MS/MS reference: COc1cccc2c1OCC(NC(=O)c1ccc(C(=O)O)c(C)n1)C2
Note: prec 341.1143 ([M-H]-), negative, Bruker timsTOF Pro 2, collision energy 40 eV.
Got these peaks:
strong (>30%): 122.038 [C7H6O2-] 163.064 [C9H9NO2-] 135.056 [C7H7N2O-] 159.057 [C9H7N2O-] 161.072 [C9H9N2O-] 178.088 [C10H12NO2-]
medium (5-30%): 229.062 282.101 [C16H14N2O3-] 92.051 [C6H6N-] 297.125 [C17H17N2O3-] 117.046 [C7H5N2-] 162.056 [C9H8NO2-] 146.037 [C9H6O2-] 137.061 [C8H9O2-] 134.038 [C8H6O2-] 121.030 [C7H5O2-] 281.093 [C16H13N2O3-]
weak (<5%): 213.080 267.076 [C15H11N2O3-] 134.061 [C8H8NO-]
Ion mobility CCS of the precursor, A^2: 193.9
